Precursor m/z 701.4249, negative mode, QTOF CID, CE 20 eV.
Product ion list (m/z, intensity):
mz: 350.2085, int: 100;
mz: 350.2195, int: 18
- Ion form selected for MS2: [2M-H]-
- What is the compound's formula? C18H29N3O4
- Rings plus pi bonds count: 6
